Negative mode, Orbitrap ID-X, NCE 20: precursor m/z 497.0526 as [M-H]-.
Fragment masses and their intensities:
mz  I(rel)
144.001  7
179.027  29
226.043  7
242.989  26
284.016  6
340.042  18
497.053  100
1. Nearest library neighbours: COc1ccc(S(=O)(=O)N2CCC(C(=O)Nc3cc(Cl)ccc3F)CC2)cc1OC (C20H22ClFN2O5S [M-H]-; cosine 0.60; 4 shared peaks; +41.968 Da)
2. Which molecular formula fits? C20H20ClFN4O4S2
3. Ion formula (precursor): C20H19ClFN4O4S2-
4. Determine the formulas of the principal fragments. 284.016 C12H11ClNO3S-; 179.027 C10H8ClO-
5. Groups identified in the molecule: amide, sulfonamide, benzene ring, piperidine, thiophene, aryl fluoride, aryl chloride
6. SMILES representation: CCc1nc(-c2csc(S(=O)(=O)N3CCCC(C(=O)Nc4ccc(F)c(Cl)c4)C3)c2)no1
